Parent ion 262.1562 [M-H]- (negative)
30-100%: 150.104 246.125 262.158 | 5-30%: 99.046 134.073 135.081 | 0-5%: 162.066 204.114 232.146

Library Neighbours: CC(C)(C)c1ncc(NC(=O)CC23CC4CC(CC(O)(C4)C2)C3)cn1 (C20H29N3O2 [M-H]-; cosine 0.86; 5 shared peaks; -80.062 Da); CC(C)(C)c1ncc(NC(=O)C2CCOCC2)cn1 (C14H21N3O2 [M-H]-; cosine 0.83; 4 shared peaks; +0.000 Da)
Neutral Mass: 263.1634
Formula: C14H21N3O2
Name: N-(2-tert-butylpyrimidin-5-yl)oxane-3-carboxamide
Smiles: CC(C)(C)c1ncc(NC(=O)C2CCCOC2)cn1
Instrument: Bruker timsTOF Pro 2
Collision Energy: 40 eV
Ccs: 171.9
